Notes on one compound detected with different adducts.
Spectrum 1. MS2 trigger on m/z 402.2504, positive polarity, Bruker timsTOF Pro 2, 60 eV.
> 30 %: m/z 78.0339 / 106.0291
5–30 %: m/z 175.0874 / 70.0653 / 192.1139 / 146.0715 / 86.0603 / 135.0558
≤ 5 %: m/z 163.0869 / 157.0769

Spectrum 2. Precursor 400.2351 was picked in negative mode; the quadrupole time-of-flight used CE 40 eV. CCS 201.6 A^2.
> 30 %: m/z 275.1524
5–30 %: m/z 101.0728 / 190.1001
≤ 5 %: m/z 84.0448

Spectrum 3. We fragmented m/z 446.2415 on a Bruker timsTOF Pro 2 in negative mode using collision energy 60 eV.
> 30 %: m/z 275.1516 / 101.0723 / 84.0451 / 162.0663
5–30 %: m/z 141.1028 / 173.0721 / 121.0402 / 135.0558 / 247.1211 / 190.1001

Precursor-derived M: 401.2431 from 402.2504 as [M+H]+, 401.2424 from 400.2351 as [M-H]-, 401.2433 from 446.2415 as [M+HCOO]-.
Question: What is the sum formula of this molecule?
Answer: C21H31N5O3
Question: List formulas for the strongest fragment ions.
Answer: from the [M+H]+ precursor, 192.1139 C10H14N3O+, 175.0874 C10H11N2O+, 106.0291 C6H4NO+, 78.0339 C5H4N+, 70.0653 C4H8N+
Question: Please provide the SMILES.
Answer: O=C(CCCNC(=O)NC1CCCCC1)NC1CCN(C(=O)c2ccccn2)C1
